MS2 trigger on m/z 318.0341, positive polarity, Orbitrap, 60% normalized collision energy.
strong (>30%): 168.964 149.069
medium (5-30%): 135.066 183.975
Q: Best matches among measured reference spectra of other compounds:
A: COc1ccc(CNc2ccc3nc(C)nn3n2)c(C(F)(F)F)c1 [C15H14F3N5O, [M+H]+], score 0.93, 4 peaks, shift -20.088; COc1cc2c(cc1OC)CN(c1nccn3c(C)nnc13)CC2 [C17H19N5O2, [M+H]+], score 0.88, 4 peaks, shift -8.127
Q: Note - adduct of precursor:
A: [M+H]+
Q: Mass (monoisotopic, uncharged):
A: 317.0276
Q: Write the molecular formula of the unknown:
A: C13H12BrN5
Q: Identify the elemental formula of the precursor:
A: C13H13BrN5+
Q: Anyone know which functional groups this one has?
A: benzene ring, aryl bromide
Q: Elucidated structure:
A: Cc1nnc2ccc(NCc3ccc(Br)cc3)nn12
